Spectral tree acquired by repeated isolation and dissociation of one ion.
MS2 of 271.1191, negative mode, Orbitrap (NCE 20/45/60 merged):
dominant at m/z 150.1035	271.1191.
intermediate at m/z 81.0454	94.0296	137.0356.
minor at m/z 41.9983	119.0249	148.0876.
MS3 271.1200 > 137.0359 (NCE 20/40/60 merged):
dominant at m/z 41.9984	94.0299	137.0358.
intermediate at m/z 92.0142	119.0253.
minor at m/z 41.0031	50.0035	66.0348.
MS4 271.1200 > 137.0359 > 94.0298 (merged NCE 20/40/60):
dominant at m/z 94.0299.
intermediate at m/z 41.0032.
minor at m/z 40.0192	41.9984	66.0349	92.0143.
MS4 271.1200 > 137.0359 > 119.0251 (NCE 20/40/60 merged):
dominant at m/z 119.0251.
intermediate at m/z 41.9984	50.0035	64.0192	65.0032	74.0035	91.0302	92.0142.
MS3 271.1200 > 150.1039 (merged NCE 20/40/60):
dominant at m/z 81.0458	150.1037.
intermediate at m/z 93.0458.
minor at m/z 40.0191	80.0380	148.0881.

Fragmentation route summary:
C14H15N4O2- -(C8H10N2)-> C6H5N2O2- -(CHNO)-> C5H4NO-
C14H15N4O2- -(C8H10N2)-> C6H5N2O2- -(H2O)-> C6H3N2O-
C14H15N4O2- -(C6H3NO2)-> C8H12N3-
- Which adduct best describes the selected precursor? [M-H]-
- Elemental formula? C14H16N4O2
- Give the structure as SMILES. O=C(c1ccc[nH]c1=O)N1CCCC(c2ccn[nH]2)C1
